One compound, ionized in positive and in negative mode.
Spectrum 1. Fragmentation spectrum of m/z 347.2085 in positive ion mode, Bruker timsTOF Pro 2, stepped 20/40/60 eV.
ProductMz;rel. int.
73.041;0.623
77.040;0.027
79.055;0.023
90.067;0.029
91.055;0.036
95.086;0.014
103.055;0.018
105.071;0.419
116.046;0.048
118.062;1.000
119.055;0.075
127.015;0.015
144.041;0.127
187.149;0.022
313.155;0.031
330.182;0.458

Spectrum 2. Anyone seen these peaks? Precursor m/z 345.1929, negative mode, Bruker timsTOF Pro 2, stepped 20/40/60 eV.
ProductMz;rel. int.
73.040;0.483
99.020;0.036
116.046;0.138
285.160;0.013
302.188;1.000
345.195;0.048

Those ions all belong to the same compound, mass 346.2012 from 347.2085 as [M+H]+; 346.2002 from 345.1929 as [M-H]-.
State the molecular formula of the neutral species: C18H26N4O3
Product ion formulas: from the [M+H]+ precursor, 330.182 C18H24N3O3+; 144.041 C4H6N3O3+; 118.062 C3H8N3O2+; 105.071 C8H9+; 73.041 C2H5N2O+
Can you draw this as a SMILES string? c1cccc(C2(CNC(=O)NC(C(N)=O)C(N)=O)CCCCC2)c1C
What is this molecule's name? 2-[({[1-(2-methylphenyl)cyclohexyl]methyl}carbamoyl)amino]propanediamide
